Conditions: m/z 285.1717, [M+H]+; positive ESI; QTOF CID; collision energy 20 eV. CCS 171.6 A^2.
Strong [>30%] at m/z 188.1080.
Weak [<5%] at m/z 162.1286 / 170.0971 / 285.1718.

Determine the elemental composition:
C16H20N4O
Major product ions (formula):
188.1080 C12H14NO+, 170.0971 C12H12N+
Which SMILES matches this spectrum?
Cc1ccc(N2CCCC2)c(C(=O)Nc2cc(C)n[nH]2)c1
